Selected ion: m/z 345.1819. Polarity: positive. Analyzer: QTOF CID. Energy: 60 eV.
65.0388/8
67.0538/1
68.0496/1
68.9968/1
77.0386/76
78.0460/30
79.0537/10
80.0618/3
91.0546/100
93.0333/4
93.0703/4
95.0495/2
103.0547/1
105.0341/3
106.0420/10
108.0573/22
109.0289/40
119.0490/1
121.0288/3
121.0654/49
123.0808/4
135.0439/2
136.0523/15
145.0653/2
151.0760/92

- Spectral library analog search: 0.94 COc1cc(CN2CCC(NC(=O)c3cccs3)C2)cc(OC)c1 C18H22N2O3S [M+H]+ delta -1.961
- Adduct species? [M+H]+
- Enter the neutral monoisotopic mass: 344.1736
- What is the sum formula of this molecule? C19H24N2O4
- Are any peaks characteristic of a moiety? 91.0546 = benzyl/tropylium; 77.0386 = phenyl
- Putative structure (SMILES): COc1cc(CN2CCC(NC(=O)c3ccoc3C)C2)cc(OC)c1
- Chemical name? N-{1-[(3,5-dimethoxyphenyl)methyl]pyrrolidin-3-yl}-2-methylfuran-3-carboxamide
